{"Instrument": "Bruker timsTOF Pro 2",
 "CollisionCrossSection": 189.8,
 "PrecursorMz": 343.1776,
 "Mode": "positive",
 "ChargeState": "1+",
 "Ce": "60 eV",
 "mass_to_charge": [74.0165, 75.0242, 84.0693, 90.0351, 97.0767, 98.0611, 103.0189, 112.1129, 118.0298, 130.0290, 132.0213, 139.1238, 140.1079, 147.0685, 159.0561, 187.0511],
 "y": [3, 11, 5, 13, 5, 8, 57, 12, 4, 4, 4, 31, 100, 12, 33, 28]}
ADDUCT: [M+H]+
FORMULA: C18H22N4O3
SMILES: Cc1noc(-c2ccc(C(=O)NCCN3CCCCCC3=O)cc2)n1
NAME: 4-(3-methyl-1,2,4-oxadiazol-5-yl)-N-[2-(2-oxoazepan-1-yl)ethyl]benzamide
